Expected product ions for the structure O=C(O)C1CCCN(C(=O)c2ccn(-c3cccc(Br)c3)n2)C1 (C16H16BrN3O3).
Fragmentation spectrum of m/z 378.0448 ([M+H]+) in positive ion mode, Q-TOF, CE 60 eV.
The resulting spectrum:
-----
x=114.0346 y=8
x=115.0425 y=36
x=141.0457 y=4 C9H5N2+
x=142.0533 y=98 C9H6N2+
x=143.0372 y=7
x=154.9496 y=4 C6H4Br+
x=170.0480 y=11 C10H6N2O+
x=193.9604 y=4
x=248.9664 y=100 C10H6BrN2O+
-----
